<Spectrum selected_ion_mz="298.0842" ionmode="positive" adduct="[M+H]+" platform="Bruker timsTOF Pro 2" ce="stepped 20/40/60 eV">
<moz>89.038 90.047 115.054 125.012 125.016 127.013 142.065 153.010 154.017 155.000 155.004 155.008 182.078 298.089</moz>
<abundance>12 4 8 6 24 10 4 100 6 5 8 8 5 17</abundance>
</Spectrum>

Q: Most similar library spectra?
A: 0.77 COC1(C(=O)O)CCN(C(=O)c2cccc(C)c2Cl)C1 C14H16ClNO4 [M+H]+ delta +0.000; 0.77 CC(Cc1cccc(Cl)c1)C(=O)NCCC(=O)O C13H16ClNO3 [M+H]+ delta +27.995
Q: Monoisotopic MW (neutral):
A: 297.0768
Q: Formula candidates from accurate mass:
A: C7H15F4N3O3S (-0.3 ppm), C14H16ClNO4 (+0.5 ppm), C16H7N7 (+2.1 ppm), C11H13FN5O2P (-7.3 ppm); 42 CHNOPSFCl formulas within 10 ppm
Q: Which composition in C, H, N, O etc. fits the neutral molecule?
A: C14H16ClNO4
Q: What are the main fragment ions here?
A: 154.017 C8H7ClO+; 153.010 C8H6ClO+; 142.065 C10H8N+; 125.016 C7H6Cl+; 125.012 C5H3NO3+; 90.047 C7H6+; 89.038 C7H5+
Q: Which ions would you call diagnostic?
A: 125.016 = chlorobenzyl
Q: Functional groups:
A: carboxylic acid, amide, methoxy, benzene ring, pyrrolidine, aryl chloride
Q: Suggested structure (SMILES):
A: COC1(C(=O)O)CCN(C(=O)c2cccc(Cl)c2C)C1
